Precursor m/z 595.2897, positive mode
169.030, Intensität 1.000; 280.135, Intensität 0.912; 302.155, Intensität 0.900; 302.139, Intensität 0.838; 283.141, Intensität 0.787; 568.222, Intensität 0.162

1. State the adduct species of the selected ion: [2M+H]+
2. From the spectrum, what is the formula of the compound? C15H23NO3S
3. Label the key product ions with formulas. 280.135 C15H22NO2S+; 169.030 C8H9O2S+
4. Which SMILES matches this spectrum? Cc1ccc(S(=O)(=O)NC2CCCCCC2O)c(C)c1
5. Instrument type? Bruker timsTOF Pro 2
6. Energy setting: 40 eV
7. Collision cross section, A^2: 233.4
